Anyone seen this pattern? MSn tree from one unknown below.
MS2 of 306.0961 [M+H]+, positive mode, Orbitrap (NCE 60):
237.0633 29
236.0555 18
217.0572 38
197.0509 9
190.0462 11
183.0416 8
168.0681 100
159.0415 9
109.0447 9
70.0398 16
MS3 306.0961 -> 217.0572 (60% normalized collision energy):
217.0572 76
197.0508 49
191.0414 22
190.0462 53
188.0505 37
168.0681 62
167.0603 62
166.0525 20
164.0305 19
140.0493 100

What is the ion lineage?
C14H11F3N5+ -(C2H4FN3)-> C12H7F2N2+
Question: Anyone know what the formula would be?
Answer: C14H10F3N5
Question: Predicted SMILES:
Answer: FC(F)(F)c1cccc(-n2cccc2C=Nn2cnnc2)c1
